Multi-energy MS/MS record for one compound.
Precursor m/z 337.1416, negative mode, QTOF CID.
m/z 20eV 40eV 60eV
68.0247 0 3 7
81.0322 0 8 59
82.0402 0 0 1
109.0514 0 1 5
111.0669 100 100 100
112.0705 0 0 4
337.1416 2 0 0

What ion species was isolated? [M-H]-
Which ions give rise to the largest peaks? 111.0669 C4H7N4-
Which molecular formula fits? C17H18N6O2
Which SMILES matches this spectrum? CN(Cc1nnc[nH]1)C(=O)Nc1ccnc(OCc2ccccc2)c1
